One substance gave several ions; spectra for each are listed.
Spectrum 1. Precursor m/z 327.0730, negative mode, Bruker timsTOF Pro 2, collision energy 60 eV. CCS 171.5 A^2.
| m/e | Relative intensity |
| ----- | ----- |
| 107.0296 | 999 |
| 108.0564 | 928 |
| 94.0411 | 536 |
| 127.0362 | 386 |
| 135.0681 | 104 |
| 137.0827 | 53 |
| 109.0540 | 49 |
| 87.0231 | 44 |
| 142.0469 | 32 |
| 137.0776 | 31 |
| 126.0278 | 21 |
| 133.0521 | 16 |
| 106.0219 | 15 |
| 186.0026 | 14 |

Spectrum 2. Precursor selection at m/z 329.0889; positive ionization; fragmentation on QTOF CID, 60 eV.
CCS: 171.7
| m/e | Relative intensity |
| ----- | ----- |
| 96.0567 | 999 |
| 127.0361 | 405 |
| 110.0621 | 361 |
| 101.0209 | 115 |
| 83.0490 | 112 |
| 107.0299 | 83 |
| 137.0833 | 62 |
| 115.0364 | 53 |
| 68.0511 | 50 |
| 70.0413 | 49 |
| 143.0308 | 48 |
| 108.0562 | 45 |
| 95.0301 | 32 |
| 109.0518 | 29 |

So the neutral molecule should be 328.0803 from 327.0730 as [M-H]-, 328.0816 from 329.0889 as [M+H]+.
Formula: C13H14F2N4O2S
Fragments: from the [M+H]+ precursor, 127.0361 C7H5F2+; 115.0364 C6H5F2+; 70.0413 C2H4N3+; 68.0511 C4H6N+
Smiles: Cc1cc(F)c(S(=O)(=O)N2CCC(c3nnc[nH]3)C2)cc1F
